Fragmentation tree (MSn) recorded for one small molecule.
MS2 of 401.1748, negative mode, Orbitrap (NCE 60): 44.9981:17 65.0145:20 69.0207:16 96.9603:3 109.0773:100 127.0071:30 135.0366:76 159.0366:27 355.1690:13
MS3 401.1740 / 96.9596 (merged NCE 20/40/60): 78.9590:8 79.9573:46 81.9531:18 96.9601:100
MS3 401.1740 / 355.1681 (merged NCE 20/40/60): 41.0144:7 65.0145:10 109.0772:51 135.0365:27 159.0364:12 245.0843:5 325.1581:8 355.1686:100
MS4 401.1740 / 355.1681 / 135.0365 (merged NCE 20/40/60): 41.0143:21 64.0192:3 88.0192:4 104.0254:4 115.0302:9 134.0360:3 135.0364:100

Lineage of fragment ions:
C19H22FN6O3-, minus CH2O2 gives C18H20FN6O-
Fragmented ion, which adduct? [M+HCOO]-. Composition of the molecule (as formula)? C18H21FN6O. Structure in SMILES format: OCCNc1nc(NC2CCCC2)nc2c1cnn2-c1ccc(F)cc1.
